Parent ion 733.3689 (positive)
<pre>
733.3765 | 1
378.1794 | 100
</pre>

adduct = [2M+Na]+
formula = C20H25N3O3
precursor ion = C40H50N6NaO6+
fragments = 378.1794 C20H25N3NaO3+
instrument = Bruker timsTOF Pro 2
collision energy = 20 eV
ccs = 282.8
